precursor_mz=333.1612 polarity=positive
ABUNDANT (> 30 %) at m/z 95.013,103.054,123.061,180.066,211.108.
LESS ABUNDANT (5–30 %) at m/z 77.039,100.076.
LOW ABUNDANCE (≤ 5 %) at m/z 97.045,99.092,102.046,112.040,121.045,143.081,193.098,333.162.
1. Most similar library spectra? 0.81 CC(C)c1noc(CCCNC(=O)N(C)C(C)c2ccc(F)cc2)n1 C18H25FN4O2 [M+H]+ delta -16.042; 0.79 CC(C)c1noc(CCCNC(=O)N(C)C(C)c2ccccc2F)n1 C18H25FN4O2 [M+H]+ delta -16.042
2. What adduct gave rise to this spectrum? [M+H]+
3. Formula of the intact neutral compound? C18H21FN2O3
4. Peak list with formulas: 180.066 C9H10NO3+, 123.061 C8H8F+, 95.013 C5H3O2+
5. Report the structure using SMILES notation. CC(c1ccc(F)cc1)N(C)C(=O)CCCNC(=O)c1ccco1
6. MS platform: Bruker timsTOF Pro 2
7. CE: stepped 20/40/60 eV
8. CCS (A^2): 178.9
